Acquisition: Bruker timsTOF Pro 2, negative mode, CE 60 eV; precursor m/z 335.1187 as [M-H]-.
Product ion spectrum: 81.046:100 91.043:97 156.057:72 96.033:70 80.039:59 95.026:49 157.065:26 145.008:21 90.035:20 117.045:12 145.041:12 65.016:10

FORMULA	C15H20N4O3S
SMILES	CCC(C)NC(=O)c1ccccc1NS(=O)(=O)c1cn(C)cn1
